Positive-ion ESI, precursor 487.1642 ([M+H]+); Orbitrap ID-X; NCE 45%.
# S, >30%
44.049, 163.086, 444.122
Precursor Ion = C26H24ClN6O2+
Formula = C26H23ClN6O2
Smiles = O=C(Nc1ccc(C2=NCCN2)cc1)c1ccc(C(=O)Nc2ccc(C3=NCCN3)cc2)c(Cl)c1
Name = Wander
